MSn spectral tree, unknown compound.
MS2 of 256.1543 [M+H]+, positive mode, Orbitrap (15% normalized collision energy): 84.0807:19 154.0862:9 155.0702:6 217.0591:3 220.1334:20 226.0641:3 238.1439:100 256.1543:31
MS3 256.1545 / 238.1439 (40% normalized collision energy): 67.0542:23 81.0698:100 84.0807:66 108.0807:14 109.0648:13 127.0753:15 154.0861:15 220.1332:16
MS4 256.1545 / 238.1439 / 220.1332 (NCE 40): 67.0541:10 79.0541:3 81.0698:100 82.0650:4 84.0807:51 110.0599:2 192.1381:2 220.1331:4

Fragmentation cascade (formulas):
C13H22NO4+, minus H2O gives C13H20NO3+, minus H2O gives C13H18NO2+
formula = C13H21NO4
smiles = O=C(O)C1CCCC(C(=O)NCC2(CO)CC2)C1
name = 3-({[1-(hydroxymethyl)cyclopropyl]methyl}carbamoyl)cyclohexane-1-carboxylic acid
